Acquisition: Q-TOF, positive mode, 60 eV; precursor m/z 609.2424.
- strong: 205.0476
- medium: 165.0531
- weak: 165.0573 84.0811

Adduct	[2M+Na]+
Neutral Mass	293.1263
Formula	C15H19NO5
Smiles	COc1ccc(OC)c(C(=O)N(C2CC2)C(C)C(=O)O)c1
